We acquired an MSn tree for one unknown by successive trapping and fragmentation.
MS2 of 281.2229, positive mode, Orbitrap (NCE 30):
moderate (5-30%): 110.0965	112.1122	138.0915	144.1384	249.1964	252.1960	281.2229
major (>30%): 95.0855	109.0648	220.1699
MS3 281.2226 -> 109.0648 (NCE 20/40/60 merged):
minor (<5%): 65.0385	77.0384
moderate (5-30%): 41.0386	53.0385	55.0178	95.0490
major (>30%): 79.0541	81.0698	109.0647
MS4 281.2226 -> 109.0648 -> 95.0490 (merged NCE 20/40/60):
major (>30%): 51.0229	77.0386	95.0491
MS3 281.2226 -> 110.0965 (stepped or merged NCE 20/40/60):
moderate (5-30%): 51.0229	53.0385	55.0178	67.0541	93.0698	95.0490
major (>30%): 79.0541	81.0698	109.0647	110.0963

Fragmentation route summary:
C16H29N2O2+ -(C9H20N2O)-> C7H9O+ -(CH2)-> C6H7O+
C16H29N2O2+ -(C9H17NO2)-> C7H12N+
Give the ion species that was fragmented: [M+H]+
Neutral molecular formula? C16H28N2O2
Annotation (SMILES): COC1CCC(CNC(=O)C2NCC23CCCC3)CC1
